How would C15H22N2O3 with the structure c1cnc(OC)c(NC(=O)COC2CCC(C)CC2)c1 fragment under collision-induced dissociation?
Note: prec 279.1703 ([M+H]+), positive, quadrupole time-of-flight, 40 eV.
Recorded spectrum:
107.061 133 C6H7N2+
110.048 999 C5H6N2O+
125.072 609 C6H9N2O+
135.056 87 C7H7N2O+
137.035 250 C6H5N2O2+
137.072 666 C7H9N2O+
183.077 166 C8H11N2O3+
Collision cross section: 173.6
